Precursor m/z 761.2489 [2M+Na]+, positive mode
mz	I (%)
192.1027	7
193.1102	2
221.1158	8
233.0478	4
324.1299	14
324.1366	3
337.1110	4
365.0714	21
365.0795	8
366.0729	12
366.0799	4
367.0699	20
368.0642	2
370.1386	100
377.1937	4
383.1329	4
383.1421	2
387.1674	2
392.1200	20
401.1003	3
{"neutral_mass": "369.1300", "formula": "C17H18F3N3O3", "smiles": "Cc1cn(C(C)(C)C(=O)Nc2cccc(CC(=O)O)c2)nc1C(F)(F)F", "name": "2-(3-{2-methyl-2-[4-methyl-3-(trifluoromethyl)-1H-pyrazol-1-yl]propanamido}phenyl)acetic acid", "instrument": "Bruker timsTOF Pro 2", "collision_energy": "stepped 20/40/60 eV", "ccs": "251.4"}
